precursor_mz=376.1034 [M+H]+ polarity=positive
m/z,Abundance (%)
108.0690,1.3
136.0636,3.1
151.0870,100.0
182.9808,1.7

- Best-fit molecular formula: C18H22BrN3O
- What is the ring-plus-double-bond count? 9
- Resolved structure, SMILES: C1c2cccc(Br)c2CCCN1C(=O)c1cc(C(C)C)n(C)n1
- Identified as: 6-bromo-2-[1-methyl-5-(propan-2-yl)-1H-pyrazole-3-carbonyl]-2,3,4,5-tetrahydro-1H-2-benzazepine
- MS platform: Bruker timsTOF Pro 2
- CE: 40 eV
